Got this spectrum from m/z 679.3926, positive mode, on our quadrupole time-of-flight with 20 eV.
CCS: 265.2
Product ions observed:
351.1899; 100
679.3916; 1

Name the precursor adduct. [2M+Na]+
Enter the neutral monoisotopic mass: 328.2012
Empirical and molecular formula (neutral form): C17H24N6O
